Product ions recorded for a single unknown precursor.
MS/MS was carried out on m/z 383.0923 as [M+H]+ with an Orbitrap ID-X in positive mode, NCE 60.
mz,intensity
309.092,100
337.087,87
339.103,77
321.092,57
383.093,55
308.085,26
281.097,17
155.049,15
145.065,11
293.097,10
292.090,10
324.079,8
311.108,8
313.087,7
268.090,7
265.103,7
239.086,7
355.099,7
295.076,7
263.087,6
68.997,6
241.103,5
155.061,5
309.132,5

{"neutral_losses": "CO2 (carbon dioxide) to 339.103; CH2O2 (formic acid (or H2O + CO)) to 337.087", "formula": "C24H14O5", "smiles": "O=C1OC2(c3ccc(O)cc3Oc3cc(O)ccc32)c2cccc3cccc1c23", "name": "Resorcinolnaphthalein"}
